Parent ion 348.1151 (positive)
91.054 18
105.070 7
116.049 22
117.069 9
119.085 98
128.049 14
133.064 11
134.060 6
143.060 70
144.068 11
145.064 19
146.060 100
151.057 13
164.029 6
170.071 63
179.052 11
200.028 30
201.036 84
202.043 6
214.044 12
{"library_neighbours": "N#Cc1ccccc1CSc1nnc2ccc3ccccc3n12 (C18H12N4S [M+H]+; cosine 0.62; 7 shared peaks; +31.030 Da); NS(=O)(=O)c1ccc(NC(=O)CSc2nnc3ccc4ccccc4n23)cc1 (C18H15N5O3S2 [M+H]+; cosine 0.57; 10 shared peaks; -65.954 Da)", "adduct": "[M+H]+", "formula": "C20H17N3OS", "rdbe": "14", "smiles": "Cc1ccc(C(=O)CSc2nnc3ccc4ccccc4n23)cc1C", "instrument": "Orbitrap ID-X", "collision_energy": "NCE 60%"}
